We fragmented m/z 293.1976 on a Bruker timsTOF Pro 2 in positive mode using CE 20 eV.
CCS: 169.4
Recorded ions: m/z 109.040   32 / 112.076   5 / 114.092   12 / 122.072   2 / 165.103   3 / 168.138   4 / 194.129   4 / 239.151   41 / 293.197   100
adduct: [M+H]+
formula: C15H24N4O2
groups: amide, tertiary amine, morpholine, pyrazole
smiles: CN1CCOC(CN(CC2CC2)C(=O)c2cnn(C)c2)C1
